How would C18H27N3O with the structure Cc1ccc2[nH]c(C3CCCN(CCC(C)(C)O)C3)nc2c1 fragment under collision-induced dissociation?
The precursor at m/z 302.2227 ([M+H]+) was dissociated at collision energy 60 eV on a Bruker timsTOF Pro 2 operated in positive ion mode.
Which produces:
- strong (over 30%): 159.0922
- medium (5 to 30%): 106.0654 / 146.0839 / 185.1076 / 145.0763 / 187.1233 / 74.0604 / 183.0925
CCS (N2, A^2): 175.1
